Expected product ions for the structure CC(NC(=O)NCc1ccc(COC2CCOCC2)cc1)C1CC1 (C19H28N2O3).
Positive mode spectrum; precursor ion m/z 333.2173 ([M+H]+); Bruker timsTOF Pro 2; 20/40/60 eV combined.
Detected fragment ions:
{"msms": [[77.039, 0.13, "C6H5+"], [86.097, 0.41, "C5H12N+"], [91.055, 0.26, "C7H7+"], [93.070, 0.20, "C7H9+"], [105.070, 0.43, "C8H9+"], [118.066, 0.07, "C8H8N+"], [119.073, 0.07, "C8H9N+"], [120.081, 0.31, "C8H10N+"], [146.061, 0.33, "C9H8NO+"], [163.087, 0.64, "C9H11N2O+"], [231.150, 1.00, "C14H19N2O+"], [333.218, 0.97, "C19H29N2O3+"]]}
Ion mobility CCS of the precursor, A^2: 189.3
